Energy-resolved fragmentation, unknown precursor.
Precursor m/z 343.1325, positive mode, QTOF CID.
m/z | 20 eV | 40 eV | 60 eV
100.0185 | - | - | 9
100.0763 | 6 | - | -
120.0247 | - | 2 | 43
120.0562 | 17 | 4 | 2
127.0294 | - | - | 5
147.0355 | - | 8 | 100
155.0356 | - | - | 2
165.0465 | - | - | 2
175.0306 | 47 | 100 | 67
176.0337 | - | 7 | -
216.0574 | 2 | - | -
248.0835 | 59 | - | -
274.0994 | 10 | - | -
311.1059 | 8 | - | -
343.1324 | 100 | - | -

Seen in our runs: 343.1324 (C16H16FN6O2+) tops the low-energy scan, 147.0355 (C8H4FN2+) tops the high-energy scan.
1. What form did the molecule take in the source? [M+H]+
2. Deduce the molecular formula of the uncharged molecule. C16H15FN6O2
3. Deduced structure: COC1CC(c2ncn[nH]2)N(C(=O)c2cc3nccnc3cc2F)C1
